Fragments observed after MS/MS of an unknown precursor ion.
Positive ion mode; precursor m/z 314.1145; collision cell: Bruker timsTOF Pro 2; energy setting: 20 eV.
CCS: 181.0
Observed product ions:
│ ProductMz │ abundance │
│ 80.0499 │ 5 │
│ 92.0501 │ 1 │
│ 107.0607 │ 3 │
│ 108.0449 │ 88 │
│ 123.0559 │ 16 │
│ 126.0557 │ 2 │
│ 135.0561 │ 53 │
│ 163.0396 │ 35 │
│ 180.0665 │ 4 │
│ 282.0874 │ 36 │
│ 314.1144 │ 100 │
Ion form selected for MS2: [M+H]+. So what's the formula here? C16H15N3O4. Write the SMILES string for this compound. COC(=O)c1ccc(C(=O)N2CCc3nc[nH]c(=O)c3C2)cc1. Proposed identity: methyl 4-{4-oxo-3H,4H,5H,6H,7H,8H-pyrido[4,3-d]pyrimidine-6-carbonyl}benzoate.
